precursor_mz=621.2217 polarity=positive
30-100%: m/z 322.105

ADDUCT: [2M+Na]+
FORMULA: C17H17NO4
PRECURSOR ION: C34H34N2NaO8+
INSTRUMENT: Bruker timsTOF Pro 2
COLLISION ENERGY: 20 eV
CCS: 254.0
